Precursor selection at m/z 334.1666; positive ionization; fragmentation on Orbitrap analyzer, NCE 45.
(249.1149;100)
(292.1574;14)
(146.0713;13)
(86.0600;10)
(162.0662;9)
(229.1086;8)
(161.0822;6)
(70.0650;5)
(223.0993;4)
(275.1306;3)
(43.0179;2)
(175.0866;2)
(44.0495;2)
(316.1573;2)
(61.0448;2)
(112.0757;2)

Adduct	[M+H]+
Formula	C16H20FN5O2
Fragments	292.1574 C14H19FN5O+, 249.1149 C12H14FN4O+, 146.0713 C8H8N3+
Smiles	CC(=O)N1CCN(c2cc(-c3noc(C(C)(C)F)n3)ccn2)CC1
